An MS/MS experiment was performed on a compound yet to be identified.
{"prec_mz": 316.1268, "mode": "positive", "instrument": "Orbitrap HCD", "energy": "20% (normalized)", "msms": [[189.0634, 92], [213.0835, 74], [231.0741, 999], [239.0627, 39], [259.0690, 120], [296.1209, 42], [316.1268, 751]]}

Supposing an [M+H]+ ion, M works out to 316.1268 - 1.0073 = 315.1195 Da.
Considering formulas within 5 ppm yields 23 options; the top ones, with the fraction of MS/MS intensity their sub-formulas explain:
C9H22N3O7P 0.0 ppm, 94%
C14H16F3N3O2 +0.2 ppm, 100%
C12H13N9O2 +1.0 ppm, 94%
C9H22FN5O2S2 -1.2 ppm, 100%
C15H20F2NO2P -1.4 ppm, 100%
Tied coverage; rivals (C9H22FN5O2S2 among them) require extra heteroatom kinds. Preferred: C14H16F3N3O2, +0.2 ppm, RDBE 7.
Interpreting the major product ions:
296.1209 C14H16F2N3O2+, loss of hydrogen fluoride (FH)
259.0690 C11H10F3N2O2+, loss of C3H7N
239.0627 C11H9F2N2O2+, loss of C3H8FN
231.0741 C10H10F3N2O+, loss of C4H7NO
213.0835 C10H11F2N2O+, loss of C4H6FNO
189.0634 C8H8F3N2+, loss of C6H9NO2
Top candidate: N-cyclopropyl-4-[3-(trifluoromethyl)pyridin-2-yl]morpholine-2-carboxamide, C14H16F3N3O2, SMILES O=C(NC1CC1)C1CN(c2ncccc2C(F)(F)F)CCO1
